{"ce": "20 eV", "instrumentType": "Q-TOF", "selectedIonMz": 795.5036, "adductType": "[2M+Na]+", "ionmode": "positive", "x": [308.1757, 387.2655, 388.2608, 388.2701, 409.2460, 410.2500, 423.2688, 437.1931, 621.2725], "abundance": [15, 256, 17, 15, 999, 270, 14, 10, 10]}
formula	C23H34N2O3
precursor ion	C46H68N4NaO6+
fragments	409.2460 C23H34N2NaO3+
